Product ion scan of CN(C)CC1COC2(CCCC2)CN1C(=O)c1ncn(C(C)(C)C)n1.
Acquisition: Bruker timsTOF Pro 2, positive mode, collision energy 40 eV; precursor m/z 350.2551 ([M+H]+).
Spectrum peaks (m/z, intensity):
ion at 96.0201, 2 "C3H2N3O+"; ion at 139.0622, 5; ion at 151.0623, 5 "C6H7N4O+"; ion at 249.1350, 100 "C12H17N4O2+"
ion at 305.1982, 15 "C16H25N4O2+"
Ion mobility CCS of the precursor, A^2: 190.8
